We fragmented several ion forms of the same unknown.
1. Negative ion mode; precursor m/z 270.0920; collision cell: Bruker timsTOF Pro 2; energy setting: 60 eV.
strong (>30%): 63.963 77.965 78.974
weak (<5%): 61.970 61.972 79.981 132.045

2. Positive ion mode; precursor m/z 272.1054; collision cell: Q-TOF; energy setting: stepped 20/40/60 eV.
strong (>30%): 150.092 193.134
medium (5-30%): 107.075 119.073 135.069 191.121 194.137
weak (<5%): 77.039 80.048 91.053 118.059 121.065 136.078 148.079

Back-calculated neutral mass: 271.0993 from 270.0920 as [M-H]-; 271.0981 from 272.1054 as [M+H]+.
Formula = C11H17N3O3S
Fragments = from the [M+H]+ precursor, 193.134 C11H17N2O+; 191.121 C11H15N2O+; 150.092 C9H12NO+; 135.069 C8H9NO+; 119.073 C8H9N+
Smiles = c1(OC)cccc(N2CCN(S(N)(=O)=O)CC2)c1
